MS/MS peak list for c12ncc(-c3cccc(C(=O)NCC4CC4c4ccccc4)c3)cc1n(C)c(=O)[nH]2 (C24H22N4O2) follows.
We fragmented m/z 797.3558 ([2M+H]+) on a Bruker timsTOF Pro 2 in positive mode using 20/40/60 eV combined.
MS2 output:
S > 30 %: 399.183
M 5–30 %: 252.078
W ≤ 5 %: 131.086
Collision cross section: 282.8
